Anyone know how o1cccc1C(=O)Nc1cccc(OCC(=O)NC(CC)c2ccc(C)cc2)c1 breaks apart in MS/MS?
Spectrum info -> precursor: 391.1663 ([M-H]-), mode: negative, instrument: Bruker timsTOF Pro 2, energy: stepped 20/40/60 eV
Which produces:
<pre>
• 134.025 → 45
• 172.040 → 5
• 173.048 → 5
• 200.035 → 8
• 201.043 → 8
• 202.051 → 17
• 323.142 → 5
• 391.167 → 100
</pre>
